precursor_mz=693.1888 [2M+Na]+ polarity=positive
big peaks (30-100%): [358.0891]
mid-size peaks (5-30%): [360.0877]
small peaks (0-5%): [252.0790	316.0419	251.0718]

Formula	C17H18FNO3S
Precursor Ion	C34H36F2N2NaO6S2+
Smiles	CC(C)S(=O)(=O)Cc1cccc(NC(=O)c2cccc(F)c2)c1
Instrument	Bruker timsTOF Pro 2
Collision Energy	40 eV
Ccs	246.6
